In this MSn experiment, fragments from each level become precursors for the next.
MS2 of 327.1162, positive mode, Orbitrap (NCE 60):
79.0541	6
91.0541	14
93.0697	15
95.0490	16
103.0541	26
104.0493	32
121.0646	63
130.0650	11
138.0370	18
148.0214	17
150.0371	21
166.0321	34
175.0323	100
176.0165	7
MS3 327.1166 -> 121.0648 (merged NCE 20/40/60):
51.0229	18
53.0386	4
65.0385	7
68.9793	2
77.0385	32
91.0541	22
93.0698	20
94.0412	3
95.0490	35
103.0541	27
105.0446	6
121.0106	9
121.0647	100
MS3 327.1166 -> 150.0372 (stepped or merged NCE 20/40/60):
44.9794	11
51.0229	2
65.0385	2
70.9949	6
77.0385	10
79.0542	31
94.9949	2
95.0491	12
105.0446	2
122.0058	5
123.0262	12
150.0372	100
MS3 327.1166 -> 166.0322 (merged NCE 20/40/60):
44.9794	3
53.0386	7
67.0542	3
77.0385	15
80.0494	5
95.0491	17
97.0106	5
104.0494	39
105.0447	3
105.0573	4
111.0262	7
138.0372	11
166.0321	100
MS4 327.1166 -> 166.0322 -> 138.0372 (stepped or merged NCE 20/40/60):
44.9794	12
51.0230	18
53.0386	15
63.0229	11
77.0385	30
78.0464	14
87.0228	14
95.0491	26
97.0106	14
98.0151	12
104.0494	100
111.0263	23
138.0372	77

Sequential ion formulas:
C18H19N2O2S+ -(C10H10N2OS)-> C8H9O+
Question: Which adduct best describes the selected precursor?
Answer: [M+H]+
Question: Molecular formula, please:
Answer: C18H18N2O2S
Question: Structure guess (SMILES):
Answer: COCCc1ccc(Oc2ncnc3sc4c(c23)CCC4)cc1
